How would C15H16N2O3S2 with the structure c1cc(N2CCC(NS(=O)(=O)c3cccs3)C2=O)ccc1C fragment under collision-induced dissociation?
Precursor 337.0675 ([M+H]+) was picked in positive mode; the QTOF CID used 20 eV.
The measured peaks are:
LARGE [> 30 %]: 120.0810 [C8H10N+] 130.9623 [C4H3OS2+] 188.0946 [C11H12N2O+] 253.0646 [C11H13N2O3S+] 337.0678 [C15H17N2O3S2+]
MEDIUM [5–30 %]: 146.9573 [C4H3O2S2+] 162.1154 [C10H14N2+] 174.0918 [C11H12NO+] 190.1104 [C11H14N2O+] 266.0304
SMALL [≤ 5 %]: 119.0735 [C8H9N+] 163.0998 [C10H13NO+]
